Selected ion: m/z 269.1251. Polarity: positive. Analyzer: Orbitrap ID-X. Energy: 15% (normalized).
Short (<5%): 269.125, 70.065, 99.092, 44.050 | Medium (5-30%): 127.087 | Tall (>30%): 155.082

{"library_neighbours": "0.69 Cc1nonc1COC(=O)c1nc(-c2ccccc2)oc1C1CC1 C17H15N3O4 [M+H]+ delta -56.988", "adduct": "[M+H]+", "formula": "C11H16N4O4", "precursor_ion": "C11H17N4O4+", "fragments": "155.082 C7H11N2O2+; 127.087 C6H11N2O+; 70.065 C4H8N+", "class": "Carboxylic acids and derivatives / Amino acids, peptides, and analogues", "smiles": "CC(CN1CC(=O)NC(=O)C1)N1CC(=O)NC(=O)C1", "name": "Dexrazoxane"}
